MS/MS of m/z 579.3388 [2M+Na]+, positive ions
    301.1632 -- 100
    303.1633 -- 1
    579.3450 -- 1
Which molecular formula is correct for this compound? C14H22N4O2
Formula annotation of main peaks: 301.1632 C14H22N4NaO2+
Instrument: Bruker timsTOF Pro 2
Energy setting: stepped 20/40/60 eV
CCS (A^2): 266.3
